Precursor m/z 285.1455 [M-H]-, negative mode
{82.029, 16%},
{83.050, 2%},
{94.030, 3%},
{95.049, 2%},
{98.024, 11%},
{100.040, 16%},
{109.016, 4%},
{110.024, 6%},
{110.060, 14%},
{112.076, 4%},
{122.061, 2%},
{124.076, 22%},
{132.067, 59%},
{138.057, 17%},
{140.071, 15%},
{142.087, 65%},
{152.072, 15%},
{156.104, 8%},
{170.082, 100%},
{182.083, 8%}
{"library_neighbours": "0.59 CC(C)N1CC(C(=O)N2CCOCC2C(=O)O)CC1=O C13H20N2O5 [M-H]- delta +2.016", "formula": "C13H22N2O5", "fragments": "170.082 C8H12NO3-; 142.087 C7H12NO2-; 140.071 C7H10NO2-; 138.057 C7H8NO2-; 132.067 C5H10NO3-; 124.076 C7H10NO-; 100.040 C4H6NO2-; 82.029 C4H4NO-", "smiles": "COCCC(NC(=O)C1CC(=O)N(C(C)C)C1)C(=O)O", "instrument": "Bruker timsTOF Pro 2", "collision_energy": "40 eV", "ccs": "186.9"}
